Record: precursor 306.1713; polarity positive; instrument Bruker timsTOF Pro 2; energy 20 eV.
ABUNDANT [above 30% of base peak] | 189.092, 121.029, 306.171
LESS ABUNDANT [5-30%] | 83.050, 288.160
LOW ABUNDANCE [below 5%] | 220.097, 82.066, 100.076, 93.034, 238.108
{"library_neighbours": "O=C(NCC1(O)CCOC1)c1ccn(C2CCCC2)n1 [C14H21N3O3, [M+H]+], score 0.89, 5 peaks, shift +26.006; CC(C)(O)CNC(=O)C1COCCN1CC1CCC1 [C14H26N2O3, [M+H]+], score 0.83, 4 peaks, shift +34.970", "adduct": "[M+H]+", "neutral_mass": "305.1627", "candidate_formulas": "C14H24FNO5 (+0.6 ppm), C15H28FNS2 (-2.3 ppm), C17H23NO4 (+4.3 ppm), C11H24N5O3P (+7.7 ppm), C10H20FN7O3 (+9.4 ppm); 19 CHNOPSFCl formulas within 10 ppm", "formula": "C17H23NO4", "precursor_ion": "C17H24NO4+", "smiles": "C1COCC1(O)CNC(=O)c1cccc(OCC=C(C)C)c1"}
